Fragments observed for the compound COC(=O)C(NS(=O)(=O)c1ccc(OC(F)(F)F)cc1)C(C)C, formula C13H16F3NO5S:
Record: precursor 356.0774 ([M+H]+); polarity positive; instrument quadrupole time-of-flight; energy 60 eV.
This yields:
m/z  int %  assignment
74.0156  5  C6H2+
75.0229  20  C6H3+
92.0260  3  C6H4O+
95.0292  100
161.0202  12
161.0236  3
189.0265  7
Ion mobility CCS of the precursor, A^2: 182.6
